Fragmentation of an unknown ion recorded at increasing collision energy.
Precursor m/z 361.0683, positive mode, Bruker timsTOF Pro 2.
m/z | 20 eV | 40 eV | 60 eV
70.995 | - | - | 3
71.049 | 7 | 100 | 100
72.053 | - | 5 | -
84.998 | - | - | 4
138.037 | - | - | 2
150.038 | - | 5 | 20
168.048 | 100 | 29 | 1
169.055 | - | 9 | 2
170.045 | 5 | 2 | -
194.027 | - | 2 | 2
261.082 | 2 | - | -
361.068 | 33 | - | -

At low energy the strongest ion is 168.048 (C8H10NOS+), but at high energy 71.049 (C4H7O+) outgrows it.
ADDUCT: [M+H]+
FORMULA: C17H16N2O3S2
SMILES: c1csc(Oc2ccc(OCc3csc(C4CCCO4)n3)cc2)n1
